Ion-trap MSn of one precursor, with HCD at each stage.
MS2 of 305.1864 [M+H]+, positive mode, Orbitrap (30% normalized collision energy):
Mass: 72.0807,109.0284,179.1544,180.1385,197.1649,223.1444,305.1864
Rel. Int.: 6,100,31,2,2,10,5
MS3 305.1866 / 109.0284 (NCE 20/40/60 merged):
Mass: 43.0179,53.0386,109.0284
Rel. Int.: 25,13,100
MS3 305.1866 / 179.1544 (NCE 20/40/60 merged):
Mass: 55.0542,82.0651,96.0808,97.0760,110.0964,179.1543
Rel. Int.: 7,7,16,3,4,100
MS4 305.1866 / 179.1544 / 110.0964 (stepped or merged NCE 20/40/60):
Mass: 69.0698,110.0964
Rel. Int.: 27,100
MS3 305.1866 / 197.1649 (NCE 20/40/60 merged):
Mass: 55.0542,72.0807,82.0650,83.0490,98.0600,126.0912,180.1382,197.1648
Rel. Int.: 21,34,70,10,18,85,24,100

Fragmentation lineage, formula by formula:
C17H25N2O3+, minus C11H20N2O gives C6H5O2+
C17H25N2O3+, minus C6H6O3 gives C11H19N2+, minus C4H7N gives C7H12N+
C17H25N2O3+, minus C6H4O2 gives C11H21N2O+
What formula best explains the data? C17H24N2O3. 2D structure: Cc1occc1C(=O)N1CCC(CC(=O)N2CCCC2)CC1.
